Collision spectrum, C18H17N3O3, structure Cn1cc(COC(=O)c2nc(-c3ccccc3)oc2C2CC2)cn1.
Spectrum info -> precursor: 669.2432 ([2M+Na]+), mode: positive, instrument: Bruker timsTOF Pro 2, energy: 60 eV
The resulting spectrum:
    m/z (Th)    intensity
=========================
     95.0606         1.00
    252.0627         0.06
    302.1263         0.09
CCS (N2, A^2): 258.8
